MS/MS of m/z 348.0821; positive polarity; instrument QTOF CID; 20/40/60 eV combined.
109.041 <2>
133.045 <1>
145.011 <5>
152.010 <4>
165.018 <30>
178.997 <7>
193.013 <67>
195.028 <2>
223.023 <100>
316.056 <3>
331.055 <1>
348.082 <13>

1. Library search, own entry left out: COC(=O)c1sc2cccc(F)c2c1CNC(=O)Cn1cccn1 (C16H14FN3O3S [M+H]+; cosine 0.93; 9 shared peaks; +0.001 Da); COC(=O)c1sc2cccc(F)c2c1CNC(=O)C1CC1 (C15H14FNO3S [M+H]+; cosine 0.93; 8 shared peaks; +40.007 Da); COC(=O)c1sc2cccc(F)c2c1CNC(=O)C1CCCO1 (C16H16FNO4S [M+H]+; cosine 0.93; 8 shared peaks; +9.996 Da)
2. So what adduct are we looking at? [M+H]+
3. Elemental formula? C16H14FN3O3S
4. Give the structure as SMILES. COC(=O)c1sc2cccc(F)c2c1CNC(=O)c1nccn1C
